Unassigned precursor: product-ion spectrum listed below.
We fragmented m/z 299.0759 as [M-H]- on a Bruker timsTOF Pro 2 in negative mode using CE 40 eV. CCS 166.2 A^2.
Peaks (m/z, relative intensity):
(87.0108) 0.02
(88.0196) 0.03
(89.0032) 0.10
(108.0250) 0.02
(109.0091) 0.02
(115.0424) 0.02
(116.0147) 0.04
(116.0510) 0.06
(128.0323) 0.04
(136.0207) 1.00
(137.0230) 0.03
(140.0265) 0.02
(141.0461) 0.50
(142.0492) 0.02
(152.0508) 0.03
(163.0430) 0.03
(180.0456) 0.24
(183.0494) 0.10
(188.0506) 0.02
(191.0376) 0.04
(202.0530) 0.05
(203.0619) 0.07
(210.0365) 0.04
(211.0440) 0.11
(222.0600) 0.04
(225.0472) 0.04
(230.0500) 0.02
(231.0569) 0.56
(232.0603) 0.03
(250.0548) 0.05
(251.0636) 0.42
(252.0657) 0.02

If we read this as [M-H]-, the neutral should be 299.0759 + 1.0073 = 300.0832 Da.
Neutral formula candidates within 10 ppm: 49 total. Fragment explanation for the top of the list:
C12H11F3N4O2 -0.8 ppm, 91%
C7H12ClF3N8 +2.1 ppm, 94%
C15H10F2N4O +3.0 ppm, 99%
Of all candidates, C15H10F2N4O explains the product ions best (+3.0 ppm, RDBE 12).
The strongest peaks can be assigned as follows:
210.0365 C13H5FNO-, loss of C2H4FN3
136.0207 C7H3FNO-, loss of C8H6FN3
128.0323 C6H4F2N-, loss of C9H5N3O
116.0147 C7H2NO-, loss of C8H7F2N3
88.0196 C6H2N-, loss of C9H7F2N3O
Each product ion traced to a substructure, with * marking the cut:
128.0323 *Nc1ccc(F)cc1F
116.0147 *NC(=O)c1cccc(*)c1
Assigned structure O=C(Nc1ccc(F)cc1F)c1cccc(-n2ccnn2)c1; molecular formula C15H10F2N4O.
Isomers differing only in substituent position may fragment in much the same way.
